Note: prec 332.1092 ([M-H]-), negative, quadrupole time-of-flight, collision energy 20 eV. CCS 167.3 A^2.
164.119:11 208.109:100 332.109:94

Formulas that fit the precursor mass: C13H20FN3O4S (+1.9 ppm), C9H19N9OS2 (+3.2 ppm), C18H17F2NO3 (-3.5 ppm); 66 CHNOPSFCl formulas within 10 ppm. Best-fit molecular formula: C13H20FN3O4S. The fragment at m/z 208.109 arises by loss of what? C3H5FO2S. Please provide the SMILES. Cc1nc(C2CCCN(S(=O)(=O)CCCF)C2)[nH]c1C(=O)O.
